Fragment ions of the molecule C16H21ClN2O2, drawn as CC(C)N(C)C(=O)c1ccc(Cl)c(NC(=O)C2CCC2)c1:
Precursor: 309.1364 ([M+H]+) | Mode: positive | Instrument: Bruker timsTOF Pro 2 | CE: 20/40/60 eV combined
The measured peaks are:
productMz <- c(144.045, 172.040, 200.071, 236.048, 267.090, 309.137)
i <- c(16, 67, 61, 69, 31, 100)
CCS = 176.9
